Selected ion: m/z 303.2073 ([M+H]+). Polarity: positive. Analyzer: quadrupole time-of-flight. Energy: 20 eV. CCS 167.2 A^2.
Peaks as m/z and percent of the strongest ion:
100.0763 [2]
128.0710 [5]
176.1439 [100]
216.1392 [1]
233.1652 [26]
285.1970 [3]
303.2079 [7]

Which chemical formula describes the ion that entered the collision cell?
C18H27N2O2+
Annotated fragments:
233.1652 C14H21N2O+, 176.1439 C12H18N+, 128.0710 C6H10NO2+
What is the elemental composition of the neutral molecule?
C18H26N2O2
Proposed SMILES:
C1CCN(C(=O)CNC(=O)CCC)C(Cc2ccccc2)C1
